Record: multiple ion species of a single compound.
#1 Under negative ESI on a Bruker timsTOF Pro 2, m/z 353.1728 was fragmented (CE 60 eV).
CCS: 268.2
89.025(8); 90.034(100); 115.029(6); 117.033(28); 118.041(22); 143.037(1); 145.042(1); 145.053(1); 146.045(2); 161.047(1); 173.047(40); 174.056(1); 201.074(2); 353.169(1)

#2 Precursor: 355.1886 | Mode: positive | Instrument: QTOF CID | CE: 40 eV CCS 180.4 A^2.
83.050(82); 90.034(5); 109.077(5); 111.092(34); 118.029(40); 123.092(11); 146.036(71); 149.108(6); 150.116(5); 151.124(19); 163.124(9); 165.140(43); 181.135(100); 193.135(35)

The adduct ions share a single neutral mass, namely 354.1801 from 353.1728 as [M-H]-, 354.1813 from 355.1886 as [M+H]+.
Formula: C18H22N6O2
Fragments: from the [M-H]- precursor, 173.047 C8H5N4O-, 118.041 C6H4N3-, 90.034 C6H4N-, 89.025 C6H3N-
Smiles: Cc1nn(C)c(C)c1C1OCCC1CNC(=O)c1ccc2[nH]nnc2c1
